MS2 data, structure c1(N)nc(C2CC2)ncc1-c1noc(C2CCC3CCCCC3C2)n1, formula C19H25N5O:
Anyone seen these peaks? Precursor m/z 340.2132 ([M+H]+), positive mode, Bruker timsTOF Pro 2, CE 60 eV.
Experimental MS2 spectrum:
81.0702 60
95.0860 108
134.0466 93
159.0674 173
161.0831 406
176.0940 999
177.0804 465
